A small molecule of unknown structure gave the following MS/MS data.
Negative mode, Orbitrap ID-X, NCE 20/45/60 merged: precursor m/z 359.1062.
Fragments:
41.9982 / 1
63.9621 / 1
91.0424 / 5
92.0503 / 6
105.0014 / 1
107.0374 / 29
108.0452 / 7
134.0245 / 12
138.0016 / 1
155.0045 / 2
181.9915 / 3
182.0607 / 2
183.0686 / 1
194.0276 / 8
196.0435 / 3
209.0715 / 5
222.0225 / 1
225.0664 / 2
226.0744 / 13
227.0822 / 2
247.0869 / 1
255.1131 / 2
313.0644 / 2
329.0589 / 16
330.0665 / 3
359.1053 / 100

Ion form [M-H]-; neutral M computed as 359.1062 + 1.0073 = 360.1135.
56 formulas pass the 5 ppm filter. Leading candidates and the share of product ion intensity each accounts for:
C12H21N6O3PS +0.4 ppm, 100%
C11H17FN8O3S +1.8 ppm, 100%
C18H20N2O4S -2.5 ppm, 100%
Tied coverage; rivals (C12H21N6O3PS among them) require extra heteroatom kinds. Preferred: C18H20N2O4S, -2.5 ppm, RDBE 10.
Peak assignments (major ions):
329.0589 C16H13N2O4S-, loss of C2H6
226.0744 C13H10N2O2-, loss of C5H9O2S
209.0715 C13H9N2O-, loss of C5H10O3S
194.0276 C9H8NO2S-, loss of C9H11NO2
134.0245 C7H4NO2-, loss of C11H15NO2S
108.0452 C6H6NO-, loss of C12H13NO3S
107.0374 C6H5NO-, loss of C12H14NO3S
92.0503 C6H6N-, loss of C12H13NO4S
91.0424 C6H5N-, loss of C12H14NO4S
Fragmentation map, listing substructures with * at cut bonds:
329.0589 *Oc1ccccc1NC(=O)c1ccccc1NS(=O)(=O)C1CC1
226.0744 *Nc1ccccc1C(=O)Nc1ccccc1O*
209.0715 *Nc1ccccc1C(=O)Nc1ccccc1*
194.0276 *c1ccccc1NS(=O)(=O)C1CC1
Pretty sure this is CCOc1ccccc1NC(=O)c1ccccc1NS(=O)(=O)C1CC1 - formula checks out as C18H20N2O4S.
